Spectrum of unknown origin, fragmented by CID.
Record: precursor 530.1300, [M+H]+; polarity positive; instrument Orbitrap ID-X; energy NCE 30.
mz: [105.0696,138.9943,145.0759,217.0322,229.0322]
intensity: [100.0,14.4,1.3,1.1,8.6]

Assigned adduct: [M+H]+. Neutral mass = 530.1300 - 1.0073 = 529.1227 Da.
A 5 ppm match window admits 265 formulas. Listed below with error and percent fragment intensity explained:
C18H23N7O10S 0.0 ppm, 100%
C29H24ClN3O3S +0.1 ppm, 100%
C35H16FN3O2 +0.1 ppm, 100%
Candidates C29H24ClN3O3S and C18H23N7O10S share identical fragment coverage; final call C29H24ClN3O3S (+0.1 ppm, RDBE 19).
Given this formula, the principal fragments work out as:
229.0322 C13H9O2S+, loss of C16H16ClN3O
138.9943 C7H4ClO+, loss of C22H21N3O2S
105.0696 C8H9+, loss of C21H16ClN3O3S
Explained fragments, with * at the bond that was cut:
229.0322 *Cc1ccc(-c2ccccc2S(*)(=O)=O)cc1
138.9943 *C(=O)c1ccccc1Cl
105.0696 *Cc1ccc(C)cc1
Assigned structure Cc1ccc(CN(Cc2ccc(-c3ccccc3S(=O)(=O)NC#N)cc2)C(=O)c2ccccc2Cl)cc1; molecular formula C29H24ClN3O3S.
